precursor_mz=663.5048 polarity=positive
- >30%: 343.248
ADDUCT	[2M+Na]+
FORMULA	C18H32N4O
FRAGMENTS	343.248 C18H32N4NaO+
INSTRUMENT	Bruker timsTOF Pro 2
COLLISION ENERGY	40 eV
CCS	276.1
